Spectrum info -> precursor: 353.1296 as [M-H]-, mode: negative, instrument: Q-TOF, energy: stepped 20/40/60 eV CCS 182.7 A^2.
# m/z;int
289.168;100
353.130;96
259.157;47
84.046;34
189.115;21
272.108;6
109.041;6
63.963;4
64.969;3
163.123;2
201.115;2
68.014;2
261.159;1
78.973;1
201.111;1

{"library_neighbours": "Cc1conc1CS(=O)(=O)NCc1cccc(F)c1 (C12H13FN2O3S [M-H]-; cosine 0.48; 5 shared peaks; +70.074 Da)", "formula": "C15H22N4O4S", "rdbe": "7", "smiles": "Cc1nn(C)c(C)c1C1OCCC1CNS(=O)(=O)Cc1ccon1"}
